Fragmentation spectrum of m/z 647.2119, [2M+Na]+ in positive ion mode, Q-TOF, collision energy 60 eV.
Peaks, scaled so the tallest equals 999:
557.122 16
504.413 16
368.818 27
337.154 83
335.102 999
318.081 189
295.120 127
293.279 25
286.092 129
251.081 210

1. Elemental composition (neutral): C17H16N2O4
2. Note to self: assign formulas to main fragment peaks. 251.081 C15H11N2O2+
3. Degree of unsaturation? 11
4. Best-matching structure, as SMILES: c1c(C(=O)OCCO)c(-c2ccc(C)o2)nn1-c1ccccc1
